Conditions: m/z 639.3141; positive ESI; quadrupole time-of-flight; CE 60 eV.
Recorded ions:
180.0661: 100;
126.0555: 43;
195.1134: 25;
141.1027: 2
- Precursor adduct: [2M+H]+
- Empirical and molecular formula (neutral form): C16H21N3O4
- Connectivity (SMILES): Cc1cc(O)cc(=O)n1CCC(=O)N1CCCC2C(=O)NCC21
